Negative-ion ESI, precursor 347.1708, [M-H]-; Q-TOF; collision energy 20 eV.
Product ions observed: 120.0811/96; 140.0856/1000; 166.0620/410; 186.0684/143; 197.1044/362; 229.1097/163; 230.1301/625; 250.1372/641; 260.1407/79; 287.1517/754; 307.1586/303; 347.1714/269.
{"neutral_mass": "348.1773", "precursor_ion": "C15H22F3N4O2-", "formula": "C15H23F3N4O2", "rdbe": "5", "groups": "methoxy, urea, pyrazole, trifluoromethyl", "smiles": "COCCn1cc(NC(=O)N(C)C2CCCCC2C(F)(F)F)cn1"}
